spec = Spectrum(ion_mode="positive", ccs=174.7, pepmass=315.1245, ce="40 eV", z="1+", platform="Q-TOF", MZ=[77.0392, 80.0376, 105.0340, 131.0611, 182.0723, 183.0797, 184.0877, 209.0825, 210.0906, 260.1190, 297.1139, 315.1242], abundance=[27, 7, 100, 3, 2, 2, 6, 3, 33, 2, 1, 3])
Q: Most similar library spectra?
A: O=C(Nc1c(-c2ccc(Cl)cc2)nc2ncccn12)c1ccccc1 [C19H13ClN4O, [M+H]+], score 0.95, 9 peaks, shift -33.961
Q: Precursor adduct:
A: [M+H]+
Q: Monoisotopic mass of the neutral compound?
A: 314.1168
Q: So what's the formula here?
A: C19H14N4O
Q: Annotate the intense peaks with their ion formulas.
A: 105.0340 C7H5O+; 77.0392 C6H5+
Q: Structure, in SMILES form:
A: O=C(Nc1c(-c2ccccc2)nc2ncccn12)c1ccccc1
